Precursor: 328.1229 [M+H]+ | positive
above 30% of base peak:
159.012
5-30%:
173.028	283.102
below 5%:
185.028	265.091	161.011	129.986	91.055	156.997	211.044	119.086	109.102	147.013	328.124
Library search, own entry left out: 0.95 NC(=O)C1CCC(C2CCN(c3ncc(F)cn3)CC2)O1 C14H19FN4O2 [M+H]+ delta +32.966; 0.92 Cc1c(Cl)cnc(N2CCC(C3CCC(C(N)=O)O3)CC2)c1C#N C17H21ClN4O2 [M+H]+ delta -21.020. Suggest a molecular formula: C15H19ClFN3O2. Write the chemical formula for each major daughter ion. 283.102 C14H17ClFN2O+, 173.028 C7H7ClFN2+, 159.012 C6H5ClFN2+. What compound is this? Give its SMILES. NC(=O)C1CCC(C2CCN(c3ncc(Cl)cc3F)CC2)O1. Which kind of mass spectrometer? Bruker timsTOF Pro 2. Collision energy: 40 eV. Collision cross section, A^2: 166.8.
